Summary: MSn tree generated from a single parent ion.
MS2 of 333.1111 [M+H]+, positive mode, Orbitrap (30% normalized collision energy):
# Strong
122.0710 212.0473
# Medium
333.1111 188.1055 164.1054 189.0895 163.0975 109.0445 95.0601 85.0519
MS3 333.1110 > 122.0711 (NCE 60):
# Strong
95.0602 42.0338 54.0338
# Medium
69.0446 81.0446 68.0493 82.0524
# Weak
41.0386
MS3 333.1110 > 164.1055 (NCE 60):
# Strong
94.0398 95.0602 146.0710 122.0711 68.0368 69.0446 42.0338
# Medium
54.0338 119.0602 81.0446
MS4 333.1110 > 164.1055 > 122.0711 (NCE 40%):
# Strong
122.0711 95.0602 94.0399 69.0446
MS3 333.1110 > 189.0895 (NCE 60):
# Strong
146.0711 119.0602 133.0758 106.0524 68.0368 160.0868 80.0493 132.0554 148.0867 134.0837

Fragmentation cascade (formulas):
C16H18ClN4O2+ -(C10H10ClNO2)-> C6H8N3+
C16H18ClN4O2+ -(C8H6ClO2)-> C8H12N4+ -(C2H4N)-> C6H8N3+
formula	C16H17ClN4O2
smiles	Cc1cc2n(CCNC(=O)COc3ccc(Cl)cc3)ccn2n1
